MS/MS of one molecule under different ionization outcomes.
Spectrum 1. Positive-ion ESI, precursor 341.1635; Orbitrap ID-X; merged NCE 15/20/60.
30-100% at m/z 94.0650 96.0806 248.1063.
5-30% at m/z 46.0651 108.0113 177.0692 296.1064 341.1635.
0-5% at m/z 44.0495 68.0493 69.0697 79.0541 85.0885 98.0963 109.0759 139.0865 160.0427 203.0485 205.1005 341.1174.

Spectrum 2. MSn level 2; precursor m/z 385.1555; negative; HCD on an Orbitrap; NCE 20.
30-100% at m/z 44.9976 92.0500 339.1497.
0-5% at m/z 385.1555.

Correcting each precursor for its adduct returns 340.1562 from 341.1635 as [M+H]+, 340.1573 from 385.1555 as [M+HCOO]-.
FORMULA	C15H24N4O3S
FRAGMENTS	from the [M+HCOO]- precursor, 339.1497 C15H23N4O3S-, 92.0500 C6H6N-
SMILES	CN(C)S(=O)(=O)N1CCC(CNC(=O)Nc2ccccc2)CC1
